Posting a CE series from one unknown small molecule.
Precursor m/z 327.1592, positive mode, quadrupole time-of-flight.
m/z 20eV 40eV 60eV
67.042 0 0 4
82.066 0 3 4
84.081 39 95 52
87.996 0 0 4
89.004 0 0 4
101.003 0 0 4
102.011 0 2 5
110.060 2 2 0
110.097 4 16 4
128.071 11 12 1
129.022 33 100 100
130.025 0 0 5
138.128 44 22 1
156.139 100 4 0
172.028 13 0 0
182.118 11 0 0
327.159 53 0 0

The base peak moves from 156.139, C9H18NO+, at the lowest energy to 129.022, C5H6ClN2+, at the highest.
- Adduct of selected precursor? [M+H]+
- Base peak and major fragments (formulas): 182.118 C10H16NO2+; 172.028 C6H7ClN3O+; 156.139 C9H18NO+; 138.128 C9H16N+; 129.022 C5H6ClN2+; 128.071 C6H10NO2+; 110.097 C7H12N+; 84.081 C5H10N+
- Formula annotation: C15H23ClN4O2
- In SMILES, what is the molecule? Cn1cc(Cl)c(CNC(=O)N2CCC(OC3CCC3)CC2)n1
- Annotated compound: N-[(4-chloro-1-methyl-1H-pyrazol-3-yl)methyl]-4-cyclobutoxypiperidine-1-carboxamide
